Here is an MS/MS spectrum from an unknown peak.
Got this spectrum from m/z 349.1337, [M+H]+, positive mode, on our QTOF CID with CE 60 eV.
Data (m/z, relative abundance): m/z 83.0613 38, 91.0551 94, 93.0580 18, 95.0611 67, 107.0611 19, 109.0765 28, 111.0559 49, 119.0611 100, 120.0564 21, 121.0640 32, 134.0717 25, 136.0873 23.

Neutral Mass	348.1256
Fragments	136.0873 C7H10N3+, 134.0717 C7H8N3+, 119.0611 C7H7N2+, 111.0559 C5H7N2O+, 109.0765 C6H9N2+, 95.0611 C5H7N2+, 91.0551 C7H7+, 83.0613 C4H7N2+
Formula	C16H20N4O3S
Rdbe	9
Groups	lactam, sulfonamide, benzene ring, pyrazole
Smiles	Cc1cccc(S(=O)(=O)NC2CC(=O)N(C)C2c2ccnn2C)c1
Name	3-methyl-N-[(2R,3R)-1-methyl-2-(1-methyl-1H-pyrazol-5-yl)-5-oxopyrrolidin-3-yl]benzene-1-sulfonamide
